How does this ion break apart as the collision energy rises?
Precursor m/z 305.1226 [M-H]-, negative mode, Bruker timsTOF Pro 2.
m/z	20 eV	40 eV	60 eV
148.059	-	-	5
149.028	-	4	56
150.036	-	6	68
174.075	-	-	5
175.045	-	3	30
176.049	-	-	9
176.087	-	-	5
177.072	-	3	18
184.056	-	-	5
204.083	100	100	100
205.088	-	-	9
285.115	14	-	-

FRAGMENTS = 285.115 C15H14FN4O-, 204.083 C12H11FNO-, 177.072 C11H10FO-, 150.036 C8H5FNO-
FORMULA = C15H16F2N4O
SMILES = O=C(NCc1nnc[nH]1)C1(c2ccc(F)cc2F)CCCC1
